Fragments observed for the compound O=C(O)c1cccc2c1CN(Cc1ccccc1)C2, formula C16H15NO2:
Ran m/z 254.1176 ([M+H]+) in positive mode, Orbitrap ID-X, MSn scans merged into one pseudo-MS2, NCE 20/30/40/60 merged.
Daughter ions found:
moz: 51.0229 I: 0.02; moz: 63.0228 I: 0.02; moz: 65.0385 I: 0.19; moz: 89.0385 I: 0.05 assignment: C7H5+; moz: 91.0542 I: 1.00 assignment: C7H7+
moz: 116.0494 I: 0.09 assignment: C8H6N+; moz: 117.0572 I: 0.05 assignment: C8H7N+; moz: 118.0651 I: 0.03 assignment: C8H8N+; moz: 144.0444 I: 0.07 assignment: C9H6NO+; moz: 162.0549 I: 0.29 assignment: C9H8NO2+
moz: 254.1176 I: 0.37 assignment: C16H16NO2+
